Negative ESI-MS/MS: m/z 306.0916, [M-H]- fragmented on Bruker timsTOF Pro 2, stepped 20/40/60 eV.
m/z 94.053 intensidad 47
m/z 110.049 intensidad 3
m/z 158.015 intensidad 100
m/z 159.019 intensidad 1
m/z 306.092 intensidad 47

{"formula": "C14H17N3O3S", "fragments": "158.015 C5H6N2O2S-; 94.053 C5H6N2-", "smiles": "COc1ccc2c(c1)CCN2S(=O)(=O)c1c(C)n[nH]c1C"}
